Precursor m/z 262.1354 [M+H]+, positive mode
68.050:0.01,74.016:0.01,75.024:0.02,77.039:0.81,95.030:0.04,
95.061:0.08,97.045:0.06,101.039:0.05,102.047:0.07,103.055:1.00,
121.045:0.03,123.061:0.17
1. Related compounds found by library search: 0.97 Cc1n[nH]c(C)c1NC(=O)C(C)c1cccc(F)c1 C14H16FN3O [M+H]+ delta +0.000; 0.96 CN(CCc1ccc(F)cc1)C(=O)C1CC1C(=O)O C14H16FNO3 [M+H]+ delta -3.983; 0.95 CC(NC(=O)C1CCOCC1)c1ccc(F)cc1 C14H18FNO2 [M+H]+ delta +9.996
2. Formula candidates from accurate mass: C14H16FN3O (+1.5 ppm), C9H16F5N3 (+6.5 ppm), C7H13F2N9 (+7.4 ppm); 12 CHNOPSFCl formulas within 10 ppm
3. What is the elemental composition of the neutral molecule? C14H16FN3O
4. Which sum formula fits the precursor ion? C14H17FN3O+
5. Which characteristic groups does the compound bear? amide, benzene ring, pyrazole, aryl fluoride
6. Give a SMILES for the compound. Cc1n[nH]c(C)c1NC(=O)C(C)c1ccccc1F
7. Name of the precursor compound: N-(3,5-dimethyl-1H-pyrazol-4-yl)-2-(2-fluorophenyl)propanamide
8. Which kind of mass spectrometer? Bruker timsTOF Pro 2
9. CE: 60 eV
10. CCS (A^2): 163.9
